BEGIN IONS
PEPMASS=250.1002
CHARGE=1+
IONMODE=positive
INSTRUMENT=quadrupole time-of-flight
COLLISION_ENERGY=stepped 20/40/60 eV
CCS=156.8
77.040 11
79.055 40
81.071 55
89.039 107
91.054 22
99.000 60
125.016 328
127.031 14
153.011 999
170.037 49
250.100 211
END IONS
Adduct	[M+H-H2O]+
Neutral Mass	267.1026
Precursor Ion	C14H17ClNO+
Fragments	170.037 C8H9ClNO+, 153.011 C8H6ClO+, 125.016 C7H6Cl+, 89.039 C7H5+, 81.071 C6H9+
Diagnostic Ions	125.016 = chlorobenzyl
Formula	C14H18ClNO2
Rdbe	6
Groups	amide, alcohol, benzene ring, aryl chloride
Smiles	Cc1cccc(C(=O)NCC2(O)CCCC2)c1Cl
Name	2-chloro-N-[(1-hydroxycyclopentyl)methyl]-3-methylbenzamide
